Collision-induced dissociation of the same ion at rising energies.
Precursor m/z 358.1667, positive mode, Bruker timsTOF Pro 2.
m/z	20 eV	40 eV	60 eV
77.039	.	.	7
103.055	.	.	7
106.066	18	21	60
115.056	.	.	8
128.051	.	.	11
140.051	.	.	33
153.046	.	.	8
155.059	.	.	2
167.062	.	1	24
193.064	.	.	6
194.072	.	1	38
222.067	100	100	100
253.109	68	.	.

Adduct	[M+H]+
Fragments	253.109 C14H13N4O+, 222.067 C13H8N3O+, 194.072 C12H8N3+, 106.066 C7H8N+
Formula	C21H19N5O
Name	N-methyl-7-phenyl-N-[2-(pyridin-4-yl)ethyl]pyrazolo[1,5-a]pyrimidine-3-carboxamide
Smiles	CN(CCc1ccncc1)C(=O)c1cnn2c(-c3ccccc3)ccnc12
